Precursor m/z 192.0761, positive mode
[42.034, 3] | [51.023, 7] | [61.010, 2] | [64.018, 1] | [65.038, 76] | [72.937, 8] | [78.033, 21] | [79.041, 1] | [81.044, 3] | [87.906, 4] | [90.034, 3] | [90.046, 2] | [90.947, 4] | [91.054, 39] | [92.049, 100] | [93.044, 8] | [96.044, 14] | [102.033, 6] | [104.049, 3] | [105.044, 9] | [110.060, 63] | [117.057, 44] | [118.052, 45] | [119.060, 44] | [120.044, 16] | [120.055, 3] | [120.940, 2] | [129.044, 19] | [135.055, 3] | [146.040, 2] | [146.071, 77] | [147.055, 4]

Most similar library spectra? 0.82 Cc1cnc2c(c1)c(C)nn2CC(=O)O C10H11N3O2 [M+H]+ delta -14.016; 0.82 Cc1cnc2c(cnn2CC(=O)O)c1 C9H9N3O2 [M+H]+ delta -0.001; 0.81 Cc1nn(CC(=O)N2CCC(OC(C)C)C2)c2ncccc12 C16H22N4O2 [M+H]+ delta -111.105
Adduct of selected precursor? [M+H]+
Formula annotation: C9H9N3O2
Which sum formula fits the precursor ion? C9H10N3O2+
Functional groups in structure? carboxylic acid, pyridine, pyrazole
2D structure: Cc1nn(CC(=O)O)c2ncccc12
MS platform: Orbitrap ID-X
CE: NCE 60%
